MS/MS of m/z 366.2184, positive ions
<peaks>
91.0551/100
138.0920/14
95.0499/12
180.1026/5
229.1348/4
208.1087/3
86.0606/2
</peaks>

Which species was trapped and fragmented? [M+H]+. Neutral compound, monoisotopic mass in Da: 365.2103. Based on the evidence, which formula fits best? C22H27N3O2. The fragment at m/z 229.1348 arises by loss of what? C8H11NO. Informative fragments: 91.0551 = benzyl/tropylium. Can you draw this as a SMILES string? Cc1nn(Cc2ccccc2)c(C)c1C1COCCN1C(=O)C#CC(C)C. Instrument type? Bruker timsTOF Pro 2. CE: 40 eV. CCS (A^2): 198.3.
